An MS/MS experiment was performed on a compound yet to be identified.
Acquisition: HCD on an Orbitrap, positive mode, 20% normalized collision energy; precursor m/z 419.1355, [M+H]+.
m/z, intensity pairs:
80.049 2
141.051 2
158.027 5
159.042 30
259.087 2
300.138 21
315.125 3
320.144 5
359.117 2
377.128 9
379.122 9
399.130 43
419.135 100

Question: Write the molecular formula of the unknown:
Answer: C17H21F3N4O3S
Question: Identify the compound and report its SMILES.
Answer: Cn1c(C2CCN(S(C)(=O)=O)CC2)nn(Cc2cccc(C(F)(F)F)c2)c1=O
